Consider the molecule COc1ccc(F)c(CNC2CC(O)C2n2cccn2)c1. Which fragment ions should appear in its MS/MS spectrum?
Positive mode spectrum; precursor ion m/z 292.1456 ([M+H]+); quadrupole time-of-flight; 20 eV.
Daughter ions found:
292.1456;48.4 <C15H19FN3O2+>
274.1353;7.3 <C15H17FN3O+>
224.1086;9.2 <C12H15FNO2+>
207.0950;15.2
206.0982;43.7 <C12H13FNO+>
139.0559;100.0 <C8H8FO+>
111.0556;9.7 <C5H7N2O+>
Collision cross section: 165.4
